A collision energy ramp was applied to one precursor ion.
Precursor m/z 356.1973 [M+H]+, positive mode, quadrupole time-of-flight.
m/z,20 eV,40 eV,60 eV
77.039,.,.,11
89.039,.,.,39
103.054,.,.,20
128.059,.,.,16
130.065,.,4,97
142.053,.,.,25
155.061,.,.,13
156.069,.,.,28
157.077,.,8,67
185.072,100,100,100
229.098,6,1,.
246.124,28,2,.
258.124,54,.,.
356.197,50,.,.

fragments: 258.124 C14H16N3O2+; 246.124 C13H16N3O2+; 185.072 C11H9N2O+; 157.077 C10H9N2+; 156.069 C10H8N2+; 155.061 C10H7N2+; 142.053 C9H6N2+; 130.065 C9H8N+
formula: C20H25N3O3
smiles: Cc1cc(C(=O)N2CCOC3(CCOCC3)CC2)ccc1-n1cccn1
